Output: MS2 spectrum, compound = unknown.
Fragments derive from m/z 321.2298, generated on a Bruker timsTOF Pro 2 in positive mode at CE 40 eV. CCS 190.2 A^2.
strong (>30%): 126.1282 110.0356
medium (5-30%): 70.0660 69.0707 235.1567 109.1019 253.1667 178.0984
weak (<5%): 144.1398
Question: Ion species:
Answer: [M+H]+
Question: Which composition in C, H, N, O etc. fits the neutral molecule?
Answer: C17H28N4O2
Question: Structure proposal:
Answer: CC(C1CC1)n1cc(NC(=O)N2CC(C)(C)OC(C)(C)C2)cn1
